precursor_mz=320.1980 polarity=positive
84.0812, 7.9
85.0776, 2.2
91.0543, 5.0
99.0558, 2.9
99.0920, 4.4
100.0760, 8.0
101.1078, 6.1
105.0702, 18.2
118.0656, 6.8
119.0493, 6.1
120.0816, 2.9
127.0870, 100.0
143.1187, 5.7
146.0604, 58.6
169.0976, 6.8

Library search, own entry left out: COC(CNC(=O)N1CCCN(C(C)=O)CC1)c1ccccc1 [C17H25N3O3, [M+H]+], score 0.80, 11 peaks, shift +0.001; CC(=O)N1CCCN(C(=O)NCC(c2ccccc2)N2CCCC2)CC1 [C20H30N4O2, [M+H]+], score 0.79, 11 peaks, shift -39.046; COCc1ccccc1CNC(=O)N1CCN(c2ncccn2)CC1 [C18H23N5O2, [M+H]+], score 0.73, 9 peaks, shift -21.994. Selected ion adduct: [M+H]+. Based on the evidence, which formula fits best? C17H25N3O3. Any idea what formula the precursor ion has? C17H26N3O3+. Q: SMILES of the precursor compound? c1(CNC(=O)N2CCCN(C(C)=O)CC2)ccccc1COC. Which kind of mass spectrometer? Bruker timsTOF Pro 2. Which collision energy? 40 eV.
